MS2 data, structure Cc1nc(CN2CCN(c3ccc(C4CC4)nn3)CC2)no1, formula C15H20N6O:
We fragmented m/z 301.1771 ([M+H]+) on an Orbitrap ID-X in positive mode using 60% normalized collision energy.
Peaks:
m/z	intensidade	atribuição
44.0493	0.13	C2H6N+
56.0492	0.14	C3H6N+
79.0538	0.04
80.0491	0.15	C5H6N+
82.0648	0.27	C5H8N+
94.0648	0.05
108.0679	0.06	C6H8N2+
119.0602	0.13	C7H7N2+
121.0757	0.06	C7H9N2+
133.0757	0.05	C8H9N2+
135.0915	0.10
136.0867	0.18	C7H10N3+
148.0867	0.06	C8H10N3+
160.0869	0.13	C9H10N3+
162.1025	1.00	C9H12N3+
188.1182	0.36	C11H14N3+
